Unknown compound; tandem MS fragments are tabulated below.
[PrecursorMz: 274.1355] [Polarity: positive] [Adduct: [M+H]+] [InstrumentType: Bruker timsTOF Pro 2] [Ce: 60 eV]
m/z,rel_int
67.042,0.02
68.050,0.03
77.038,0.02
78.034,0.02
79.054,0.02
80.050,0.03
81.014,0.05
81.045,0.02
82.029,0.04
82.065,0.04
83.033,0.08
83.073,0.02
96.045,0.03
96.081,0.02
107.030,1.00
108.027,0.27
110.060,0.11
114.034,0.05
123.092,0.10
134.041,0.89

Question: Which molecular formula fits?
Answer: C15H16FN3O
Question: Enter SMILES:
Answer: N#Cc1ccc(CN2CCCC3C(=O)NCC32)cc1F
